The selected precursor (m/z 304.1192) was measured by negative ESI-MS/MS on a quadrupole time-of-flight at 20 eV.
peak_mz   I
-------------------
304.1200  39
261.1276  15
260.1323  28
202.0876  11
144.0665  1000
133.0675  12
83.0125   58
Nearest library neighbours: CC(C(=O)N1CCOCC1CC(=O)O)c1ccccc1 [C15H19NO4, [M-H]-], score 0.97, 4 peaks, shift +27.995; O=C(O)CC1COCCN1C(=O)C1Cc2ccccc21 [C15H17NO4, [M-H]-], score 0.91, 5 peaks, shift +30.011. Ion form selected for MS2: [M-H]-. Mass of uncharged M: 305.1263. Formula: C16H19NO5. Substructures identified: carboxylic acid; amide; benzene ring; morpholine. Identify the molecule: 2-[4-(3,4-dihydro-2H-1-benzopyran-4-carbonyl)morpholin-3-yl]acetic acid. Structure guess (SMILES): c1cccc2c1C(C(=O)N1CCOCC1CC(=O)O)CCO2.
